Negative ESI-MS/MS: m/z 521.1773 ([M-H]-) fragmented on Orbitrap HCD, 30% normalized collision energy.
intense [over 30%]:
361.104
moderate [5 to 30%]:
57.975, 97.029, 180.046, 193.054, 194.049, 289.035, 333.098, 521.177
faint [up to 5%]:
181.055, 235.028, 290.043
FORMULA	C23H28F2N6O4S
SMILES	CCCSc1nc(NC2CC2c2ccc(F)c(F)c2)c2nnn(C3CC(OCCO)C(O)C3O)c2n1
NAME	Ticagrelor
